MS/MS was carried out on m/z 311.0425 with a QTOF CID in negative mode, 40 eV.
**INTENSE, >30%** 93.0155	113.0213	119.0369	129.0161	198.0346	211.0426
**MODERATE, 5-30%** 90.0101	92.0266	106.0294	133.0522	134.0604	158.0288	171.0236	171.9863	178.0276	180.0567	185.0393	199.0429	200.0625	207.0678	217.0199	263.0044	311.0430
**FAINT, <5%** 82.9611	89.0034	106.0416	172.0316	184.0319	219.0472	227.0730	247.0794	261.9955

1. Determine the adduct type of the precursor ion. [M-H]-
2. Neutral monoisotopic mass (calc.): 312.0493
3. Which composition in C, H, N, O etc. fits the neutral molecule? C12H10F2N4O2S
4. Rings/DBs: 9
5. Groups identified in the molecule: aniline nitrogen, nitrile, sulfonamide, benzene ring, pyrazole, aryl fluoride
6. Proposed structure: CCn1ncc(C#N)c1NS(=O)(=O)c1c(F)cccc1F
